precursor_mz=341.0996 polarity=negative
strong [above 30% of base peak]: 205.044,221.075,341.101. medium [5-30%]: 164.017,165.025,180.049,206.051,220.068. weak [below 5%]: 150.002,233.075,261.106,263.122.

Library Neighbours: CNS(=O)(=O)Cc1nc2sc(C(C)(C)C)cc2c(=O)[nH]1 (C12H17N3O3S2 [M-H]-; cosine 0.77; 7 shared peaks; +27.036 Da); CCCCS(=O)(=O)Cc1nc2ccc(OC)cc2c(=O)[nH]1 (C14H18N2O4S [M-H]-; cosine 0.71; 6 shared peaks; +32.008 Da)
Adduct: [M-H]-
Formula: C15H22N2O3S2
Smiles: CC(C)(C)c1cc2c(=O)[nH]c(CS(=O)(=O)CCCC)nc2s1
Name: 2-[(butane-1-sulfonyl)methyl]-6-tert-butyl-3H,4H-thieno[2,3-d]pyrimidin-4-one
Instrument: Bruker timsTOF Pro 2
Collision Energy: 20/40/60 eV combined
Ccs: 194.9
